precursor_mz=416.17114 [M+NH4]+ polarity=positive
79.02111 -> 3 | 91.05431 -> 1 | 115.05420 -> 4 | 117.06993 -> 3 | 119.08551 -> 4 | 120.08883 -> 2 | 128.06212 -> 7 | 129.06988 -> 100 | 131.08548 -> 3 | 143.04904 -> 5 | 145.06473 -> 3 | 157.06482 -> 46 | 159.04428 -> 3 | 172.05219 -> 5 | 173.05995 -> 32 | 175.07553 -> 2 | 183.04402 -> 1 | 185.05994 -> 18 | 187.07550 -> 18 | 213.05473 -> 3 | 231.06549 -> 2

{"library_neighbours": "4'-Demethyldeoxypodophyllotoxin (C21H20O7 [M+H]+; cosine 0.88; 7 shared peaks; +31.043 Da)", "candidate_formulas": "C20H22ClF3N2O (+0.1 ppm), C19H23FO8 (-1.0 ppm), C22H22O7 (+1.9 ppm), C9H25Cl2FN8O4 (+3.3 ppm), C14H27ClN4O5S (-4.4 ppm); 73 CHNOPSFCl formulas within 5 ppm", "formula": "C22H22O7", "fragments": "187.07550 C12H11O2+, 185.05994 C12H9O2+, 173.05995 C11H9O2+, 157.06482 C11H9O+, 129.06988 C10H9+", "name": "Deoxypodophyllotoxin", "smiles": "COc1cc(C2c3cc4c(cc3CC3COC(=O)C32)OCO4)cc(OC)c1OC", "reported_from": "Anthriscus sylvestris, Podophyllum peltatum, Sinopodophyllum hexandrum, Hernandia ovigera, among others", "instrument": "Orbitrap ID-X", "collision_energy": "NCE 60"}
